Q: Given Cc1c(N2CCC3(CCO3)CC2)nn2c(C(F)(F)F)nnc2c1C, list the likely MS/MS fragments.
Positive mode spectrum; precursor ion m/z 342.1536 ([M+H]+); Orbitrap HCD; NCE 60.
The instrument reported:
strong (>30%): 56.049 [C3H6N+] 67.054 [C5H7+] 79.054 [C6H7+] 96.080 [C6H10N+]
medium (5-30%): 41.038 [C3H5+] 42.034 [C2H4N+] 43.018 [C2H3O+] 53.038 [C4H5+] 55.054 [C4H7+] 69.070 [C5H9+] 80.049 [C5H6N+] 94.065 [C6H8N+] 95.049 [C6H7O+] 95.073 105.069 108.080 [C7H10N+] 130.077 145.101 224.074 [C9H8F2N5+] 244.080 [C9H9F3N5+]
